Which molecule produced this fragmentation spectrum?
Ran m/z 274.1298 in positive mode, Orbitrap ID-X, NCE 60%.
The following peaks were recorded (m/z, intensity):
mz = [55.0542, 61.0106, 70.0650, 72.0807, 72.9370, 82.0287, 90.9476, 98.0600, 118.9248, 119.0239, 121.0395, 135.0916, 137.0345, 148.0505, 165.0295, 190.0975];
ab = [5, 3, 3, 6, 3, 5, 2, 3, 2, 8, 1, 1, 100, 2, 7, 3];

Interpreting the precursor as [M+H]+ gives M = 274.1298 - 1.0073, i.e. 273.1225 Da.
Note: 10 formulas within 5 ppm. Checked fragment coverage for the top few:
C13H15N5O2 -0.2 ppm, 89%
C8H16ClN9 +2.9 ppm, 19%
C10H16FN5O3 -4.4 ppm, 80%
Best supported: C13H15N5O2, mass error -0.2 ppm, RDBE 9.
Major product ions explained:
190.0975 C10H12N3O+, loss of C3H4N2O
119.0239 C6H3N2O+, loss of C7H13N3O
82.0287 C4H4NO+, loss of C9H12N4O
72.0807 C4H10N+, loss of C9H6N4O2
55.0542 C4H7+, loss of C9H9N5O2
Fragments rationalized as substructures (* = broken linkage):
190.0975 *c1ccc(NC(=O)N2CCCC2)cn1
119.0239 *C(=O)Nc1ccc(*)nc1
72.0807 *N1CCCC1
55.0542 *CCCC*
Solution: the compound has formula C13H15N5O2 and SMILES C(=O)(Nc1ccc(-c2nc(C)no2)nc1)N1CCCC1.
